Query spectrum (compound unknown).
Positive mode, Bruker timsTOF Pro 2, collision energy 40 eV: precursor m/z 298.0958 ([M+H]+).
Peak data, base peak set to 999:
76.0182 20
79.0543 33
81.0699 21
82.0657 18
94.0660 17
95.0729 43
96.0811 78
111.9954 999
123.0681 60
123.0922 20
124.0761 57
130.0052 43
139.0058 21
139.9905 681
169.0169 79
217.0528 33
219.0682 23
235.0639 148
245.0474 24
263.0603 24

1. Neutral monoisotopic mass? 297.0880
2. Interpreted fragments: 235.0639 C12H12ClN2O+; 139.9905 C6H3ClNO+; 111.9954 C5H3ClN+
3. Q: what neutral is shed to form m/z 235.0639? CH5NO2
4. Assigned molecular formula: C13H16ClN3O3
5. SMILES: NC(=O)CC1(O)CCCN(C(=O)c2ccc(Cl)cn2)C1
